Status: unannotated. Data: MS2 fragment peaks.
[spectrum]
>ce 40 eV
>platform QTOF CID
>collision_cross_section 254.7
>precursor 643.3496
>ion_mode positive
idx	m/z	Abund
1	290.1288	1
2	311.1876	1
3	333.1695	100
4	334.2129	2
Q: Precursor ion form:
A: [2M+Na]+
Q: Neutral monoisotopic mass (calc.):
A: 310.1794
Q: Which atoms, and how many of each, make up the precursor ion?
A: C36H44N8NaO2+
Q: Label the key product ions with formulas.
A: 333.1695 C18H22N4NaO+
Q: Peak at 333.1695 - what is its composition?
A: C18H22N4NaO+
Q: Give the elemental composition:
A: C18H22N4O
Q: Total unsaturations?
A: 10
Q: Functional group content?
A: amide, tertiary amine, benzene ring, pyrrolidine, pyrazole
Q: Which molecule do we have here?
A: 2-methyl-6-{2-[(1H-pyrazol-1-yl)methyl]benzoyl}-2,6-diazaspiro[3.4]octane
Q: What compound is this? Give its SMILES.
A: C(=O)(c1ccccc1Cn1cccn1)N1CCC2(CN(C)C2)C1
